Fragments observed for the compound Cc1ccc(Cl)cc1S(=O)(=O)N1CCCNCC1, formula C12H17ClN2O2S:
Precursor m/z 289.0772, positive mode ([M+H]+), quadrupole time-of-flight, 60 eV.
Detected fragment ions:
68.0494, 0.21 [C4H6N+]; 70.0650, 0.15 [C4H8N+]; 71.0597, 0.03 [C3H7N2+]; 85.0762, 0.10 [C4H9N2+]; 89.0385, 0.14 [C7H5+]; 99.0002, 0.05; 99.0918, 1.00 [C5H11N2+]; 125.0151, 0.24 [C7H6Cl+]
CCS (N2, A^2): 162.9
